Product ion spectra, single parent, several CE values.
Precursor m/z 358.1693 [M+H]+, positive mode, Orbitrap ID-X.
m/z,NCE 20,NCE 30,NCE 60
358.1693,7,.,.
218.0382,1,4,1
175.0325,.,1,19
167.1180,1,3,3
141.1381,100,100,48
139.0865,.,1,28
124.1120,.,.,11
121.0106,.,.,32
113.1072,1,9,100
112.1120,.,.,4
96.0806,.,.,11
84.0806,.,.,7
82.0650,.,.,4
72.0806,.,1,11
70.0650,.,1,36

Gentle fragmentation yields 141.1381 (C8H17N2+) as the main ion, while stronger fragmentation makes 113.1072 (C6H13N2+) the main ion.
Fragments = 175.0325 C9H7N2S+; 141.1381 C8H17N2+; 139.0865 C7H11N2O+; 124.1120 C8H14N+; 113.1072 C6H13N2+; 96.0806 C6H10N+; 72.0806 C4H10N+; 70.0650 C4H8N+
Formula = C18H23N5OS
Smiles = O=C(NCc1nnc(-c2ccccc2)s1)N1CCC(N2CCCC2)C1
